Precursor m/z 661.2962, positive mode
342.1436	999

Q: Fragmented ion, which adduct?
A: [2M+Na]+
Q: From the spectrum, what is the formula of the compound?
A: C16H21N3O4
Q: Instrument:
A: Bruker timsTOF Pro 2
Q: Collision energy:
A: stepped 20/40/60 eV
Q: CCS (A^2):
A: 236.2
